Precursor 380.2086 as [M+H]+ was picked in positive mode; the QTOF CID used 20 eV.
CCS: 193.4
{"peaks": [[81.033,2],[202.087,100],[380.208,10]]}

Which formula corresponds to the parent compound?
C21H25N5O2
Peak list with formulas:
202.087 C12H12NO2+
SMILES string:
Cc1cc(C(=O)NC2CCCN(c3ncccn3)C2)c(C)n1Cc1ccco1
